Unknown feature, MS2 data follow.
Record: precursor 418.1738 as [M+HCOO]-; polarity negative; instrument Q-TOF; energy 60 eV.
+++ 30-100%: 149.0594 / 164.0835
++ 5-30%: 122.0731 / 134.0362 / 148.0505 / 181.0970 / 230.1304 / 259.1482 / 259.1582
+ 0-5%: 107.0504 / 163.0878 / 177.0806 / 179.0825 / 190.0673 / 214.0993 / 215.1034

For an [M+HCOO]- ion, the uncharged species has mass 418.1738 - 44.9982 = 373.1756 Da.
65 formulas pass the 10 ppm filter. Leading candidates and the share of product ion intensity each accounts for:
C18H23N5O4 +1.6 ppm, 100%
C19H19N9 -2.0 ppm, 100%
C21H22F3N3 -2.6 ppm, 100%
Both C18H23N5O4 and C19H19N9 annotate the same product ions, yet the formula is C18H23N5O4 (+1.6 ppm, RDBE 10).
Annotated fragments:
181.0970 C9H13N2O2-, loss of C10H11N3O4
164.0835 C8H10N3O-, loss of C11H14N2O5
149.0594 C9H9O2-, loss of C10H15N5O4
148.0505 C7H6N3O-, loss of C12H18N2O5
122.0731 C6H8N3-, loss of C13H16N2O6
Parts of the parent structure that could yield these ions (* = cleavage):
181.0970 *N1CC(=O)NC(=O)C12CCCCC2
164.0835 *Nc1ccc(N(C)C(C)=O)nc1
122.0731 *Nc1ccc(N(*)C)nc1
Assigned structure CC(=O)N(C)c1ccc(NC(=O)N2CC(=O)NC(=O)C23CCCCC3)cn1; molecular formula C18H23N5O4.
